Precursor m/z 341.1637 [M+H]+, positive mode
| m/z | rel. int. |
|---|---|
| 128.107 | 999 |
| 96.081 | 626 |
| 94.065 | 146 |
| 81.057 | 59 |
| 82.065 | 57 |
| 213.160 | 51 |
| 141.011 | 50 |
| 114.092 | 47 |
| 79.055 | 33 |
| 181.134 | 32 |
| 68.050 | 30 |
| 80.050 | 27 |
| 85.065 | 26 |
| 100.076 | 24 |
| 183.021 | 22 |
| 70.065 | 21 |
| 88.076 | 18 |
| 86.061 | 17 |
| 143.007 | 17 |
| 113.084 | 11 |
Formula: C17H25ClN2O3. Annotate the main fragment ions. 128.107 C7H14NO+, 96.081 C6H10N+, 94.065 C6H8N+. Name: 3-(2-chlorophenoxy)-N-{[(2S,4S)-4-methoxy-1-methylpyrrolidin-2-yl]methyl}-N-methylpropanamide. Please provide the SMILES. COC1CC(CN(C)C(=O)CCOc2ccccc2Cl)N(C)C1. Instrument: Bruker timsTOF Pro 2. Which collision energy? 40 eV. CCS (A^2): 174.8.
